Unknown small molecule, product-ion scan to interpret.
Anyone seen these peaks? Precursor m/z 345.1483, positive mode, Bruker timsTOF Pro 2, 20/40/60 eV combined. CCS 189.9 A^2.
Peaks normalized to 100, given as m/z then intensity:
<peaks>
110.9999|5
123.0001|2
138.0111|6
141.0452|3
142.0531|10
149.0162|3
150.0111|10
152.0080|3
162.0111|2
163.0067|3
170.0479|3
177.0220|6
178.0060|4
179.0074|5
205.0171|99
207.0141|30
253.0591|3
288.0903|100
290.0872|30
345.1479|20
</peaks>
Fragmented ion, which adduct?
[M+H]+
Elemental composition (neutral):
C18H21ClN4O
Report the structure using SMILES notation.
O=C(c1cnn(-c2ccc(Cl)cc2)c1)N(CC1CCCN1)C1CC1
